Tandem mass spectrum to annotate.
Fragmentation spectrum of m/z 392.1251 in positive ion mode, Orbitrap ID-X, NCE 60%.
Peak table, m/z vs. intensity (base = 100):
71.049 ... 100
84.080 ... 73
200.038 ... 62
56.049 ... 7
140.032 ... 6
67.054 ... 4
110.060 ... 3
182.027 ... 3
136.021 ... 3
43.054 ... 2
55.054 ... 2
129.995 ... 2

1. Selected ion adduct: [M+H]+
2. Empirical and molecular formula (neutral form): C16H20F3N3O3S
3. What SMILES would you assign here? O=C(NC1CCN(C(=O)CC(F)(F)F)CC1)c1csc(C2CCCO2)n1
